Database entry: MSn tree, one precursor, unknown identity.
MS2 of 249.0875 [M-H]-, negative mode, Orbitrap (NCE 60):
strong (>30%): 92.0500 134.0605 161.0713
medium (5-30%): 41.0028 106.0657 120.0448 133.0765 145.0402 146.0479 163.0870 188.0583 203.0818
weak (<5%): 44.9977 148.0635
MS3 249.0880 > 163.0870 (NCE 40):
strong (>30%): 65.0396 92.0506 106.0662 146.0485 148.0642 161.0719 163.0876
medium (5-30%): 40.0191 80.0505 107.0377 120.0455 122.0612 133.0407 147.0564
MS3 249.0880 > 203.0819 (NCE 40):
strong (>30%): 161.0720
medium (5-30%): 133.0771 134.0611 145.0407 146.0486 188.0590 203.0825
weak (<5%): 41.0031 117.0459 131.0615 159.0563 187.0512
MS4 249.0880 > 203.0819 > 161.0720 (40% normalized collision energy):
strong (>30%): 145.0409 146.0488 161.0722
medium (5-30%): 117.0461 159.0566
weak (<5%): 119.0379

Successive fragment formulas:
C12H13N2O4- -(C3H2O3)-> C9H11N2O-
C12H13N2O4- -(CH2O2)-> C11H11N2O2- -(C2H2O)-> C9H9N2O-
Predicted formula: C12H14N2O4. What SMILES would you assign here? CC(=O)Nc1ccc(C(=O)N(C)CC(=O)O)cc1.
